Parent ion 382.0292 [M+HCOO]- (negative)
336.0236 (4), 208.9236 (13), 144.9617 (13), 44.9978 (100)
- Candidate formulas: C13H17Cl2NO3S (+1.1 ppm), C19H9ClFNO2 (+1.2 ppm), C17H5F2N3O3 (+3.3 ppm), C11H7N5O8 (+4.6 ppm); 56 CHNOPSFCl formulas within 5 ppm
- Candidate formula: C13H17Cl2NO3S
- Output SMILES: CC(C)(C)NC(=O)CCS(=O)(=O)c1cc(Cl)ccc1Cl
- Which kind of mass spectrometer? Orbitrap ID-X, MSn scans merged into one pseudo-MS2
- Which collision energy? NCE 15/20/40/60 merged
